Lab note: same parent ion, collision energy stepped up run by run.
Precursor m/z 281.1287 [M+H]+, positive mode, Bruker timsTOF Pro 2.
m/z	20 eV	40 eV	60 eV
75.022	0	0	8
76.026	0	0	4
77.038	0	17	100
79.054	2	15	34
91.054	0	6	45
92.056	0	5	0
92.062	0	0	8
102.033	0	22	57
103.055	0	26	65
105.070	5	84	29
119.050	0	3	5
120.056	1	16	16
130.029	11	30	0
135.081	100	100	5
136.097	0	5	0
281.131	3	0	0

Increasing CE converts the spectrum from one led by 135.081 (C9H11O+) to one led by 77.038 (C6H5+).
{"fragments": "135.081 C9H11O+; 130.029 C8H4NO+; 120.056 C8H8O+; 105.070 C8H9+; 103.055 C8H7+; 102.033 C7H4N+; 91.054 C7H7+; 79.054 C6H7+", "formula": "C17H16N2O2", "smiles": "COc1ccc(CCNC(=O)c2ccc(C#N)cc2)cc1"}
